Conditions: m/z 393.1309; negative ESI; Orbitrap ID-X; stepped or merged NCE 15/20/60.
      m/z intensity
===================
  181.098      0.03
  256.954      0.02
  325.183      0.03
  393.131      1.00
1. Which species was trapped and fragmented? [M+Cl]-
2. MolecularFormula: C16H21F3N4O2
3. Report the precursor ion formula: C16H21ClF3N4O2-
4. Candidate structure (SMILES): CCNC(=O)C1(CNC(=O)NCc2cnccc2C(F)(F)F)CCC1
